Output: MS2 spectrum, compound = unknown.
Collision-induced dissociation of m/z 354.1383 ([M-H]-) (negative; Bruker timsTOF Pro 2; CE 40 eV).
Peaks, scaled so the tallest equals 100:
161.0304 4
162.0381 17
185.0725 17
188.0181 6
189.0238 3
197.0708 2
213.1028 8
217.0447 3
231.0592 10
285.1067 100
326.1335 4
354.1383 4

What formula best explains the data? C18H21N5OS. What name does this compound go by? 1-[4-(5-methylthiophen-2-yl)-1H-pyrrole-3-carbonyl]-4-[(1H-1,2,3-triazol-1-yl)methyl]piperidine. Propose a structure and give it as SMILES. N1(C(=O)c2c[nH]cc2-c2ccc(C)s2)CCC(Cn2ccnn2)CC1.
